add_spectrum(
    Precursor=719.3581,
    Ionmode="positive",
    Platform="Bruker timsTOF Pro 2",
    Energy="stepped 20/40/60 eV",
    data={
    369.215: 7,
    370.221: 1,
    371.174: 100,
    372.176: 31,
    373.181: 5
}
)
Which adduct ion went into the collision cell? [2M+Na]+
Based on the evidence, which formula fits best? C22H24N2O2
